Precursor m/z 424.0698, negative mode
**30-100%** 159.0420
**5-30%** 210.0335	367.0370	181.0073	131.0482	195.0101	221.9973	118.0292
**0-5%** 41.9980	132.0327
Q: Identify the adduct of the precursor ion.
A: [M-H]-
Q: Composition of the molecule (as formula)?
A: C17H14F3N5O3S
Q: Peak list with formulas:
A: 159.0420 C8H6F3-; 41.9980 CNO-
Q: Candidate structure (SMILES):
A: Cn1nnnc1-c1cccc(S(=O)(=O)NC(=O)Cc2ccc(C(F)(F)F)cc2)c1
Q: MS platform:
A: Orbitrap ID-X
Q: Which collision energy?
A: NCE 45%
